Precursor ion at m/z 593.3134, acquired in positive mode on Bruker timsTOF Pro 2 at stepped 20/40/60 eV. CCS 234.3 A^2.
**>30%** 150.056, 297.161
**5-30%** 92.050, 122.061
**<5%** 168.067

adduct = [2M+H]+
formula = C18H20N2O2
precursor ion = C36H41N4O4+
fragments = 297.161 C18H21N2O2+, 150.056 C8H8NO2+, 92.050 C6H6N+
smiles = C(=O)(c1ncc(C)cc1OC)N1CCc2cc(C)c(C)cc21
